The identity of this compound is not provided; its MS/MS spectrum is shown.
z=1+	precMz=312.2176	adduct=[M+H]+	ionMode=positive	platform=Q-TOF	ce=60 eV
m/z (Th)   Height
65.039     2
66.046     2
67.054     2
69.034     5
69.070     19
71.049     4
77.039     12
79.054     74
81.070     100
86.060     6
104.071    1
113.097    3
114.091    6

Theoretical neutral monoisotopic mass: 311.2097. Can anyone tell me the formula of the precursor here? C17H30NO4+. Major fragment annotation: 114.091 C6H12NO+; 86.060 C4H8NO+; 81.070 C6H9+; 79.054 C6H7+; 77.039 C6H5+; 71.049 C4H7O+; 69.070 C5H9+; 69.034 C4H5O+. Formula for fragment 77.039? C6H5+. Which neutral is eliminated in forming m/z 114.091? C11H18O3. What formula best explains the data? C17H29NO4. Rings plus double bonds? 4. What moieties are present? ester; amide; methoxy. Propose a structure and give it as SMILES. COC1CCCC(OC(=O)CC(C)NC(=O)C2CCCC2)C1.
